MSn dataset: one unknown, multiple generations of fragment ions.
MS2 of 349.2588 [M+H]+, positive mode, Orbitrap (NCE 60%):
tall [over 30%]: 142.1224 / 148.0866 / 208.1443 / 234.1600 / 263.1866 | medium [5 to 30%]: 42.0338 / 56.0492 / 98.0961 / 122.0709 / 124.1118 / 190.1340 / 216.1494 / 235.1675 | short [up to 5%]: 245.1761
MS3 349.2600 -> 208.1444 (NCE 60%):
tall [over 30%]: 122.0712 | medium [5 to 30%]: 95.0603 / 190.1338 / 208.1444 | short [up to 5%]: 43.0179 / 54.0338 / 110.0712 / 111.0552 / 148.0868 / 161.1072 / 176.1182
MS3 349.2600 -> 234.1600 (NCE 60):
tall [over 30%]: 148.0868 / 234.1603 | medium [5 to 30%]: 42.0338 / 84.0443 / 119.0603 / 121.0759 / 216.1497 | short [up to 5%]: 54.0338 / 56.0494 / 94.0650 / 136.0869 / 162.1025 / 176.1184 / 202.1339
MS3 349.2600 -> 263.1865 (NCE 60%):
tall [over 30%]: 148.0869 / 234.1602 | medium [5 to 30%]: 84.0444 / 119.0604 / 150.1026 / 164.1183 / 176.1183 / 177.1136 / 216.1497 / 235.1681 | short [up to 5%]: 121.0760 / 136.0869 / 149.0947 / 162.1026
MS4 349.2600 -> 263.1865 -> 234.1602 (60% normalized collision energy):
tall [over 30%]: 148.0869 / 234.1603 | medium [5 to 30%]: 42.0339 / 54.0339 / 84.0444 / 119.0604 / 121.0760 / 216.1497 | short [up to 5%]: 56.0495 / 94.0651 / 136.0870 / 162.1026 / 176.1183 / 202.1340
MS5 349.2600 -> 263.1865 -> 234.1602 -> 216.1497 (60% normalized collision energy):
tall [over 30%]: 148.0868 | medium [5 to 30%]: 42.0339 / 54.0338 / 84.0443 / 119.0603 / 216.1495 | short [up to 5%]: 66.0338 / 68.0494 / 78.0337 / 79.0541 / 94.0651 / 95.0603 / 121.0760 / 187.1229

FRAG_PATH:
C19H33N4O2+ -(C8H15NO)-> C11H18N3O+
C19H33N4O2+ -(C6H13NO)-> C13H20N3O+
C19H33N4O2+ -(C5H10O)-> C14H23N4O+ -(CH3N)-> C13H20N3O+ -(H2O)-> C13H18N3+
Q: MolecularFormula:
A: C19H32N4O2
Q: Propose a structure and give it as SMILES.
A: Cc1cc(N2CCC(C)(O)CC2)nc(C(C)N2CCC(C)(O)CC2)n1
